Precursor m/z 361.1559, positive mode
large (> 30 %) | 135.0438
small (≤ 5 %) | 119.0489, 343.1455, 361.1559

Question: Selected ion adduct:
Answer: [M+H]+
Question: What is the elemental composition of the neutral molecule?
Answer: C22H20N2O3
Question: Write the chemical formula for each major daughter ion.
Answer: 135.0438 C8H7O2+
Question: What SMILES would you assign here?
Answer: COc1ccccc1C(=O)Nc1cccc(NC(=O)c2cccc(C)c2)c1
Question: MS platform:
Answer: Orbitrap ID-X
Question: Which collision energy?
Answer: 30% (normalized)
